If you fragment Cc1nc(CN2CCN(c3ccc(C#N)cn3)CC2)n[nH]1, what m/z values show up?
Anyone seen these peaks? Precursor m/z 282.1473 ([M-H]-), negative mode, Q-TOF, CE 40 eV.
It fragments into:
strong (>30%): 118.042 187.099
medium (5-30%): 91.031 95.049 117.047 131.048 137.083 144.057
